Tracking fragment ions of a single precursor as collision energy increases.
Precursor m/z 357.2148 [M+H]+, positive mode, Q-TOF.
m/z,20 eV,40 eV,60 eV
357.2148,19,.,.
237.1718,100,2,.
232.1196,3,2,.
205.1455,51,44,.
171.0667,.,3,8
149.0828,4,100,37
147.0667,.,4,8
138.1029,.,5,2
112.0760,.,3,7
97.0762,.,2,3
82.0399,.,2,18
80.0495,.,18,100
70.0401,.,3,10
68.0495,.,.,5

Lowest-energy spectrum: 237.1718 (C12H21N4O+) on top. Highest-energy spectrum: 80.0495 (C5H6N+) on top.
1. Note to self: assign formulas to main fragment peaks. 237.1718 C12H21N4O+, 205.1455 C11H17N4+, 149.0828 C7H9N4+, 82.0399 C3H4N3+, 80.0495 C5H6N+
2. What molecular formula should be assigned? C17H24N8O
3. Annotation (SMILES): COC1CC(c2nnc3cnccn23)N(Cc2ncnn2CC(C)C)C1
